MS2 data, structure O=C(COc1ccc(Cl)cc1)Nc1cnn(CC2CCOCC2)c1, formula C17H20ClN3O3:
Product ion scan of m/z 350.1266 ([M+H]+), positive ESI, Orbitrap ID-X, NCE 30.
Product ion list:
strong (>30%): 99.0803 [C6H11O+] 350.1265 [C17H21ClN3O3+]
medium (5-30%): 43.0178 [C2H3O+] 57.0334 [C3H5O+] 69.0697 [C5H9+] 81.0697 [C6H9+] 223.1318 252.0535 [C11H11ClN3O2+]
weak (<5%): 96.0555 [C4H6N3+] 150.0662 [C7H8N3O+] 181.1211 264.0538 [C12H11ClN3O2+]
